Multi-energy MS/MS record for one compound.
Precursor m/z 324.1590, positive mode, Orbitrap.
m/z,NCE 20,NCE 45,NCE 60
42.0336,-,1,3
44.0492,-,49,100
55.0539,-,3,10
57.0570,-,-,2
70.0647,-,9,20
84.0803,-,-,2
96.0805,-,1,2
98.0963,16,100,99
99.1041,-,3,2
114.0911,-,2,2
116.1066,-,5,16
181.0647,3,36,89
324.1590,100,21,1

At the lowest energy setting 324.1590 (C20H22NO3+) is the base peak; at the highest, 44.0492 (C2H6N+) is.
Precursor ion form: [M+H]+
Anyone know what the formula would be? C20H21NO3
Identify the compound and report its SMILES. CN1CCC(OC(=O)C2c3ccccc3Oc3ccccc32)CC1
